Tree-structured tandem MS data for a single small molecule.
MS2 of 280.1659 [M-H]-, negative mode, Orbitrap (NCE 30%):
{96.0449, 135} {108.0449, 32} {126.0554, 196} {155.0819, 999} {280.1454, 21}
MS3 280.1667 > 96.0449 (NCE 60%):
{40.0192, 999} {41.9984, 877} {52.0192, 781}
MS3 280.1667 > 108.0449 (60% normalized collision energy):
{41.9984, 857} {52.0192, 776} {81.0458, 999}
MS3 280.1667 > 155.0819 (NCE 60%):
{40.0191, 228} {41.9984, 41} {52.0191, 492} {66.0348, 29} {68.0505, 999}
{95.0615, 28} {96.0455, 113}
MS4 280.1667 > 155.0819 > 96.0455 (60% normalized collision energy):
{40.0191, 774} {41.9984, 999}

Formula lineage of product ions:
C14H22N3O3- -(C9H16N2O2)-> C5H6NO-
C14H22N3O3- -(C8H16N2O2)-> C6H6NO-
C14H22N3O3- -(C7H11NO)-> C7H11N2O2- -(C2H5NO)-> C5H6NO-
{"formula": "C14H23N3O3", "smiles": "O=C1COC2(CCN(C(=O)NC3CCCCC3)CC2)N1", "name": "N-cyclohexyl-3-oxo-1-oxa-4,8-diazaspiro[4.5]decane-8-carboxamide"}
